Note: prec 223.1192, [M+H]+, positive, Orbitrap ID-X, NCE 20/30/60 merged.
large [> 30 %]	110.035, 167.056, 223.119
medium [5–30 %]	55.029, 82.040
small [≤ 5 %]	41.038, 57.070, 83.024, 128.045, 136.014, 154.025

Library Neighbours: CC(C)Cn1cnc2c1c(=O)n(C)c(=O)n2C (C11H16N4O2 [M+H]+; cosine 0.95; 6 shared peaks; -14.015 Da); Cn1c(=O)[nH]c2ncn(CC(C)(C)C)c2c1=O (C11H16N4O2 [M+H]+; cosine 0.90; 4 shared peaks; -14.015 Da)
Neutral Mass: 222.1117
Formula: C10H14N4O2
Fragments: 167.056 C6H7N4O2+
Class: Purines and purine derivatives
Smiles: n1c[nH]c2c(=O)n(C)c(=O)n(CC(C)C)c12
Name: 3-Isobutyl-1-methylxanthine
